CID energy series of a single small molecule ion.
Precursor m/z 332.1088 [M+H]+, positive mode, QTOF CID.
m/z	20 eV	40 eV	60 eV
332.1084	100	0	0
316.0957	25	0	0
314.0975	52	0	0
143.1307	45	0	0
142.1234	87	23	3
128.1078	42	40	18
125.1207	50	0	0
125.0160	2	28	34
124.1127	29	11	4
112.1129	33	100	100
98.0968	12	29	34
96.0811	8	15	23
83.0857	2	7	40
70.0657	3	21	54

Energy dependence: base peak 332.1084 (C15H23ClNO3S+) at low CE -> 112.1129 (C7H14N+) at high CE.
1. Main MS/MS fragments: 314.0975 C15H21ClNO2S+, 143.1307 C8H17NO+, 142.1234 C8H16NO+, 128.1078 C7H14NO+, 125.1207 C8H15N+, 125.0160 C7H6Cl+, 124.1127 C8H14N+, 112.1129 C7H14N+
2. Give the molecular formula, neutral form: C15H22ClNO3S
3. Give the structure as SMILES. Cc1cccc(Cl)c1S(=O)(=O)N1CCCC(CCO)CC1
